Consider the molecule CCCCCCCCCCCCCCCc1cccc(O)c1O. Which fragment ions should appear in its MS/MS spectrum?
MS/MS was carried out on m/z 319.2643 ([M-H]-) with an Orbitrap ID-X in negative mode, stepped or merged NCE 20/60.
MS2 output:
122.0369:70 (C7H6O2-)
135.0447:4 (C8H7O2-)
319.2621:100 (C21H35O2-)
